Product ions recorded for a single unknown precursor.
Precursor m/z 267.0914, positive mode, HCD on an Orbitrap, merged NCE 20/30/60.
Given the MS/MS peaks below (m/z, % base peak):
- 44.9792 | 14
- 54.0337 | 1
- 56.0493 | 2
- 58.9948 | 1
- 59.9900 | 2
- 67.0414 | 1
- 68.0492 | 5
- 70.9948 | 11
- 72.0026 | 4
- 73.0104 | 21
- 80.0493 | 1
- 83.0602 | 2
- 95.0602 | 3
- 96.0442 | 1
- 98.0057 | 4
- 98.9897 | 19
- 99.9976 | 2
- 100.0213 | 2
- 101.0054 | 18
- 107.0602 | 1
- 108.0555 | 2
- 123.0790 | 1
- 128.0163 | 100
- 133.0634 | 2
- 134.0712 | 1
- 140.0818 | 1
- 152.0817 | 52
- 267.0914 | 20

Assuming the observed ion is [M+H]+, M is 267.0914 - 1.0073 = 266.0841 Da.
Formula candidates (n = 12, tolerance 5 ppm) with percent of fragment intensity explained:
C11H14N4O2S +1.4 ppm, 100%
C8H15FN4O3S -2.9 ppm, 99%
C6H15ClN8S +4.6 ppm, 92%
C9H19N2O3PS -4.8 ppm, 79%
Rather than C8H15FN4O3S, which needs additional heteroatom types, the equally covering C11H14N4O2S is selected (+1.4 ppm, RDBE 7).
Interpreting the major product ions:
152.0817 C7H10N3O+, loss of C4H5NOS
128.0163 C5H6NOS+, loss of C6H9N3O
98.9897 C4H3OS+, loss of C7H12N4O
98.0057 C4H4NS+, loss of C7H11N3O2
Our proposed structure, COc1nscc1CN(C)c1nccc(CO)n1, matches the formula C11H14N4O2S.
